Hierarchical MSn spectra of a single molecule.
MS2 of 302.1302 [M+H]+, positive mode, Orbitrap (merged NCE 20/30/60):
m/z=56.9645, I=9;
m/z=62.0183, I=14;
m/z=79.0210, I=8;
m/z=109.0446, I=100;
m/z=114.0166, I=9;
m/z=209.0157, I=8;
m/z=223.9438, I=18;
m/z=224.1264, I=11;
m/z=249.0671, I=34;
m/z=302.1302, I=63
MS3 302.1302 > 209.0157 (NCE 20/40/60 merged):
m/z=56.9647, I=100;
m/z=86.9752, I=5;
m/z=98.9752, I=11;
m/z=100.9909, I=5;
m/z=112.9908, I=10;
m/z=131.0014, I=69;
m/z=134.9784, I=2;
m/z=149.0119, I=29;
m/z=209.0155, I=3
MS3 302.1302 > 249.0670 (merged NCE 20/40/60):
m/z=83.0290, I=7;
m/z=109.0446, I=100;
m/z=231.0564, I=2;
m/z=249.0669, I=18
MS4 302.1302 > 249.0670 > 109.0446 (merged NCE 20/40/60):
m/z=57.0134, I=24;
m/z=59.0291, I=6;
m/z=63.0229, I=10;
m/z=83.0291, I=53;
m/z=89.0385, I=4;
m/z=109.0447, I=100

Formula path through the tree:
C16H17FN3O2+ -(CH8FN)-> C15H9N2O2+
FORMULA	C16H16FN3O2
SMILES	O=C(c1ccc(=O)n(Cc2cccc(F)c2)n1)N1CCCC1
